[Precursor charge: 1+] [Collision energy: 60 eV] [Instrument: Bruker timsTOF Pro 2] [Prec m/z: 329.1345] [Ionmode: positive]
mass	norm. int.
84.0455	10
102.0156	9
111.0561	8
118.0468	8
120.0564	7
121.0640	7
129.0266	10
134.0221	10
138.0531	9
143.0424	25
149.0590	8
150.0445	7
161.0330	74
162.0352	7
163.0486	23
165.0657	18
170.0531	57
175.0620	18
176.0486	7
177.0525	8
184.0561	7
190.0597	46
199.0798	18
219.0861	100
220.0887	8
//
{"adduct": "[M+H]+", "formula": "C13H15F3N6O", "smiles": "Cc1cc(=O)[nH]c(CNc2nc(N(C)C)cc(C(F)(F)F)n2)n1"}
